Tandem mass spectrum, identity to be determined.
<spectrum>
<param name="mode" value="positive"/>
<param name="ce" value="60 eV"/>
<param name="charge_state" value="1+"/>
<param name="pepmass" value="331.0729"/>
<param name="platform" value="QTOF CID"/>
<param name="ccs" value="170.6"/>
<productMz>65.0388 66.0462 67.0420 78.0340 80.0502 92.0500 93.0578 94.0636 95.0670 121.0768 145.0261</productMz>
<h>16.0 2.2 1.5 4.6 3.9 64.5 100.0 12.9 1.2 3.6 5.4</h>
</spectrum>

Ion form [M+H]+; neutral M computed as 331.0729 - 1.0073 = 330.0656.
99 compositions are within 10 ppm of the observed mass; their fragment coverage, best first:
C7H13F3N8S2 -0.1 ppm, 100%
C14H13F3N2O2S +1.9 ppm, 100%
C13H12F2N2O6 -2.2 ppm, 100%
C9H8F6N6O -2.3 ppm, 100%
C9H9ClF2N10 -3.6 ppm, 100%
Fragment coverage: C14H13F3N2O2S equals C7H13F3N8S2. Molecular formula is C14H13F3N2O2S (+1.9 ppm, RDBE 8).
Fragment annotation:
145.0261 C7H4F3+, loss of C7H10N2O2S
93.0578 C6H7N+, loss of C8H7F3NO2S
92.0500 C6H6N+, loss of C8H8F3NO2S
78.0340 C5H4N+, loss of C9H10F3NO2S
Substructures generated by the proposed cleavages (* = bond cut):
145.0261 *c1ccc(C(F)(F)F)cc1
93.0578 *Cc1ccccn1
92.0500 *Cc1ccccn1
78.0340 *c1ccccn1
The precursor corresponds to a C14H13F3N2O2S species with structure CN(Cc1ccccn1)S(=O)(=O)c1ccc(C(F)(F)F)cc1.
